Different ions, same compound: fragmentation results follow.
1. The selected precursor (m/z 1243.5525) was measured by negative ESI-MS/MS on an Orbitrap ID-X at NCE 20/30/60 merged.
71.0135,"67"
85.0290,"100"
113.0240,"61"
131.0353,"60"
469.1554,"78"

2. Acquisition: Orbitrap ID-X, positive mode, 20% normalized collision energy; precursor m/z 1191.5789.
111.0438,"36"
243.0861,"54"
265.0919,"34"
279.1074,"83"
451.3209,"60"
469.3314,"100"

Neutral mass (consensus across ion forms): 1208.5831 from 1243.5525 as [M+Cl]-; 1208.5822 from 1191.5789 as [M+H-H2O]+
formula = C57H92O27
fragments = from the [M+Cl]- precursor, 469.1554 C18H29O14-, 131.0353 C5H7O4-, 113.0240 C5H5O3-, 85.0290 C4H5O2-, 71.0135 C3H3O2-
class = Prenol lipids / Terpene glycosides
name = Butyroside A
smiles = CC1OC(OC2C(OC(=O)C34CCC(C)(C)CC3C3=CCC5C6(C)CC(O)C(OC7OC(CO)C(O)C(O)C7O)C(C)(CO)C6C(O)CC5(C)C3(C)CC4)OCC(O)C2O)C(O)C(O)C1OC1OCC(O)C(OC2OCC(O)(CO)C2O)C1O
reported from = Diploknema butyracea, Argania spinosa
